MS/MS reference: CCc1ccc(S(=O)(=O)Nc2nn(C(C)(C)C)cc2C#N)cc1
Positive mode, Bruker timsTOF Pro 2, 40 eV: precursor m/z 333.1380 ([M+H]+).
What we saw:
| m/z | rel. int. |
|---|---|
| 77.0388 | 83 |
| 79.0545 | 173 |
| 91.0552 | 27 |
| 103.0546 | 154 |
| 105.0703 | 999 |
| 108.0439 | 41 |
| 123.0815 | 37 |
| 133.0765 | 127 |
| 153.0376 | 163 |
| 169.0336 | 179 |
| 169.0637 | 23 |
| 171.0485 | 111 |
| 182.0600 | 24 |
| 183.0678 | 71 |
| 183.0920 | 33 |
| 184.0875 | 105 |
| 196.0750 | 23 |
| 211.0984 | 597 |
| 259.0665 | 25 |
| 277.0767 | 41 |
